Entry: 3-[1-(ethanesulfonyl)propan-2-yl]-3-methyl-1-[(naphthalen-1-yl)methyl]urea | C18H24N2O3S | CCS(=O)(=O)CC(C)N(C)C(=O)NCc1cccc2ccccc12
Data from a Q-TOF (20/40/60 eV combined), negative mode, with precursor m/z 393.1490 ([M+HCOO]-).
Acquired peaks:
ABUNDANT (> 30 %)	213.104 [C13H13N2O-]
LESS ABUNDANT (5–30 %)	127.054 133.034 [C5H9O2S-] 156.083 [C11H10N-]
LOW ABUNDANCE (≤ 5 %)	156.080
CCS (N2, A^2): 188.7
